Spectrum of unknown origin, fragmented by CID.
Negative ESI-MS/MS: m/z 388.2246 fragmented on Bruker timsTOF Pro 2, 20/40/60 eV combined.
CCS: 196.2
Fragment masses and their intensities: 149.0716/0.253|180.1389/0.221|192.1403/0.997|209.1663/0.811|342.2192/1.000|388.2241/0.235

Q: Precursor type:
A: [M+HCOO]-
Q: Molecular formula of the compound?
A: C20H29N3O2
Q: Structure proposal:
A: CC(NC(=O)CCNC(=O)NCc1ccccc1)C1CC2CCC1C2
